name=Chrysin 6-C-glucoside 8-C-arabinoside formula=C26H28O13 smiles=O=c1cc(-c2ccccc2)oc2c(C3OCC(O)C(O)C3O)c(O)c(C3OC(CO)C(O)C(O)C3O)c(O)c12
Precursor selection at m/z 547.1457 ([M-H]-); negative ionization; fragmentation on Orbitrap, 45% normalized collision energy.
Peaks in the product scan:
mz,intensity,formula
221.0446,3,
280.0729,4,C17H12O4-
281.0803,9,C17H13O4-
295.0595,6,C17H11O5-
307.0585,3,C18H11O5-
308.0671,4,C18H12O5-
309.0749,14,C18H13O5-
319.0598,2,C19H11O5-
321.0752,3,C19H13O5-
337.0696,100,C19H13O6-
339.0835,3,
349.0695,11,C20H13O6-
367.0801,72,C20H15O7-
379.0799,5,C21H15O7-
397.0905,4,C21H17O8-
409.0924,6,C22H17O8-
427.1011,4,C22H19O9-
457.1157,3,
